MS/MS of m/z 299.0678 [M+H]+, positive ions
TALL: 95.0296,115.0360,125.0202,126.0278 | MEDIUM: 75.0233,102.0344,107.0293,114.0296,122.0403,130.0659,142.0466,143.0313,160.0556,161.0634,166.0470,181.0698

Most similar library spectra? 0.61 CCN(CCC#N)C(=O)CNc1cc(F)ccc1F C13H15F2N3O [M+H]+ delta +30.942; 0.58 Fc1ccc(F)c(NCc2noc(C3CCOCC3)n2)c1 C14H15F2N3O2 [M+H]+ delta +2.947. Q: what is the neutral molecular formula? C10H13F3N2O3S. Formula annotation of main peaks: 142.0466 C7H6F2N+, 126.0278 C7H4F2+, 125.0202 C7H3F2+. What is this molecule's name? 4-[(2-hydroxypropyl)amino]-3-(trifluoromethyl)benzene-1-sulfonamide. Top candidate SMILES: CC(O)CNc1ccc(S(N)(=O)=O)cc1C(F)(F)F. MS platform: Bruker timsTOF Pro 2. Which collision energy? 60 eV. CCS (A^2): 163.4.
